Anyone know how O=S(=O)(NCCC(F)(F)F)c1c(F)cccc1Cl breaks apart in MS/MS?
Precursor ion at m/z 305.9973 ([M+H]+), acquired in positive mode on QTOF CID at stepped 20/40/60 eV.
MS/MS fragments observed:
BIG PEAKS, above 30% of base peak	108.984,128.991,144.986,192.953
MID-SIZE PEAKS, 5-30%	74.015,94.021,116.991,156.997
SMALL PEAKS, below 5%	93.013,112.039,306.000
